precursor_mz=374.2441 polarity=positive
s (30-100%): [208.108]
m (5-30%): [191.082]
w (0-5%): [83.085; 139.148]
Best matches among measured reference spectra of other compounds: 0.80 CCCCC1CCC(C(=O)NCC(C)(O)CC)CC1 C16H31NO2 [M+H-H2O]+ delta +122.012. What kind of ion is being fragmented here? [M+H]+. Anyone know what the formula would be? C21H31N3O3. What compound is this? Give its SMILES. COc1ccc2c(c1)n(CCN)c(=O)n2C(=O)C1CC(C)CCC1C(C)C. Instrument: Orbitrap ID-X. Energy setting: 20% (normalized).
